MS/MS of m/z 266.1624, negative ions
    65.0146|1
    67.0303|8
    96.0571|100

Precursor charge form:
[M-H]-
Formula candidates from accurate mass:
C12H21N5O2 (+0.6 ppm), C11H25NO6 (+5.6 ppm), C10H26N3O3P (-5.6 ppm); 7 CHNOPSFCl formulas within 10 ppm
Identify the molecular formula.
C12H21N5O2
Major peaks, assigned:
96.0571 C4H6N3-; 67.0303 C3H3N2-
The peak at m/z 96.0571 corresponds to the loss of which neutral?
C8H14N2O2
Connectivity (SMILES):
CC(CN1CCOCC1)NC(=O)NCc1cc[nH]n1
What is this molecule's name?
1-[1-(morpholin-4-yl)propan-2-yl]-3-[(1H-pyrazol-3-yl)methyl]urea
Instrument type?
Bruker timsTOF Pro 2
Collision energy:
stepped 20/40/60 eV
CCS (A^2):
160.4
